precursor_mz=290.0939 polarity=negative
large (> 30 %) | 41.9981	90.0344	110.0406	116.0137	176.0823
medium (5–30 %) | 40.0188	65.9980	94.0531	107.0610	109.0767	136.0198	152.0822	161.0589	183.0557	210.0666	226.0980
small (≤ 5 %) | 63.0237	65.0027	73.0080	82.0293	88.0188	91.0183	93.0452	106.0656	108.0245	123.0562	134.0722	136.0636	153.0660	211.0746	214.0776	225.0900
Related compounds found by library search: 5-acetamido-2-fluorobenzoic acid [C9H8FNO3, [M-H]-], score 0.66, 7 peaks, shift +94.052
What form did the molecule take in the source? [M-H]-
Possible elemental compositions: C11H19Cl2N5 (-2.0 ppm), C14H14FN3O3 (-2.6 ppm), C14H17ClF3N (+3.5 ppm), C12H14ClN7 (+4.3 ppm), C7H19F2N5OS2 (+4.4 ppm); 18 CHNOPSFCl formulas within 5 ppm
Molecular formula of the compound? C14H14FN3O3
The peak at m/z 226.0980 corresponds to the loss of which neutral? CHFO2
Output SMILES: Cc1nn(C)c(C)c1C(=O)Nc1ccc(F)c(C(=O)O)c1
MS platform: Orbitrap ID-X
Which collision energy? 60% (normalized)
